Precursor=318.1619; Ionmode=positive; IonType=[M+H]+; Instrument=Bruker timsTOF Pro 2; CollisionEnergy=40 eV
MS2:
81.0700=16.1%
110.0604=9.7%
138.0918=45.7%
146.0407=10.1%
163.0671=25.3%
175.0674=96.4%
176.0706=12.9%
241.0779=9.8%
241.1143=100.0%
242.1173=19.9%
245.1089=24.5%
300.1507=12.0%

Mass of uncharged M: 317.1540. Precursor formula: C17H21FN3O2+. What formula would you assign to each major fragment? 245.1089 C14H14FN2O+; 241.1143 C15H14FN2+; 175.0674 C10H8FN2+; 163.0671 C9H8FN2+; 138.0918 C8H12NO+. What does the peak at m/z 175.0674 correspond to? C10H8FN2+. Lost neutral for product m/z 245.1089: C3H7NO. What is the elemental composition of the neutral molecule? C17H20FN3O2. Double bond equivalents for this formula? 9. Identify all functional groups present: amide; alcohol; aniline nitrogen; benzene ring; pyridine; piperidine; aryl fluoride. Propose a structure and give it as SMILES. CNC(=O)CC1(O)CCCN(c2nccc3ccc(F)cc23)C1.
